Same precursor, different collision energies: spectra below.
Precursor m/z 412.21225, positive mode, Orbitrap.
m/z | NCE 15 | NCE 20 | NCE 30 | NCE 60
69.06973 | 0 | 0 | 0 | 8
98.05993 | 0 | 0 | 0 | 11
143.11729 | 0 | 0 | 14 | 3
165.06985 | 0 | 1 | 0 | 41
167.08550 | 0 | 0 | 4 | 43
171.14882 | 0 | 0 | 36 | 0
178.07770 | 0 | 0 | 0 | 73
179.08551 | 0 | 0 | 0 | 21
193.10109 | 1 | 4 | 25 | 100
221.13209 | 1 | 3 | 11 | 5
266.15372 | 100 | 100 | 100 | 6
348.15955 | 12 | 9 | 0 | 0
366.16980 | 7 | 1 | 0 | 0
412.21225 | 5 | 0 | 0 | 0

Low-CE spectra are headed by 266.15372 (C18H20NO+); high-CE spectra are headed by 193.10109 (C15H13+).
1. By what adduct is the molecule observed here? [M+H]+
2. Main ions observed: 348.15955 C22H22NO3+, 266.15372 C18H20NO+, 221.13209 C17H17+, 193.10109 C15H13+, 179.08551 C14H11+, 178.07770 C14H10+, 167.08550 C13H11+, 165.06985 C13H9+
3. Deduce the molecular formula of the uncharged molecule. C24H29NO5
4. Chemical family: Biphenyls and derivatives
5. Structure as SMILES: c1ccccc1-c1ccc(CC(CC(C)C(=O)OCC)NC(=O)CCC(=O)O)cc1
6. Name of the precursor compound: Sacubitril
